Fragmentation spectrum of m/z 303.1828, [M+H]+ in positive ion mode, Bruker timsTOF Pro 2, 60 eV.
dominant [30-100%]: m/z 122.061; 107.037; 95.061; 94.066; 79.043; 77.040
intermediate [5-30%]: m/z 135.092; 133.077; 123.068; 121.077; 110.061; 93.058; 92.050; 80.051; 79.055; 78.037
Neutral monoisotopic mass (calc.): 302.1743
Mass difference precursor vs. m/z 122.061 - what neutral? C9H15N3O
What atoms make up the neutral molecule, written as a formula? C16H22N4O2
How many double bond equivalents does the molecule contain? 8
Output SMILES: COc1cccc(CN2CC(CO)C(c3cnn(C)c3)C2)n1
